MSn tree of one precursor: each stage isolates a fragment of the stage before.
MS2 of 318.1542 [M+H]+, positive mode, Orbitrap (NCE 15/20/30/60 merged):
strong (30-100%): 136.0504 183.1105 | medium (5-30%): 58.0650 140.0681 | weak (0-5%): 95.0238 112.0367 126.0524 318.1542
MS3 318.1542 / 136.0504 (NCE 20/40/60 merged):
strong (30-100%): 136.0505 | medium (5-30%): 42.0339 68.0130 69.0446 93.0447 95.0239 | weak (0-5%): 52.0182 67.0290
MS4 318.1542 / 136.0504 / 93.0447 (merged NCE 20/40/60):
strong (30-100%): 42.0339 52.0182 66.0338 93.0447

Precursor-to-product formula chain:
C13H19F3N5O+, minus C7H13F3N2 gives C6H6N3O+, minus CHNO gives C5H5N2+
{"formula": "C13H18F3N5O", "smiles": "Cc1nccc(NC(=O)N2CCCN(CC(F)(F)F)CC2)n1"}
